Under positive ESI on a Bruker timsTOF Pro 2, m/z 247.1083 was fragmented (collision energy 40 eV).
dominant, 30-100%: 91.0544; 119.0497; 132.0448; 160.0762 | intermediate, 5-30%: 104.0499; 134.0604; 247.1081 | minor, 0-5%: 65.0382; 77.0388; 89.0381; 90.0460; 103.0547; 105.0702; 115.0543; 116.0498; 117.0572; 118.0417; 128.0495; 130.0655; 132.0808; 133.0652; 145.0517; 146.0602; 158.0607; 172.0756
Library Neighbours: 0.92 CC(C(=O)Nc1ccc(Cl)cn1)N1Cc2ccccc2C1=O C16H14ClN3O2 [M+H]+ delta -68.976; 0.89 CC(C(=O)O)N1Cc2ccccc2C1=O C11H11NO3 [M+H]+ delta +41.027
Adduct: [M+H-CH3OH]+
Formula: C14H18N2O4
Precursor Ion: C13H15N2O3+
Smiles: C1C(C(N)=O)OCCN1C(=O)c1ccccc1COC
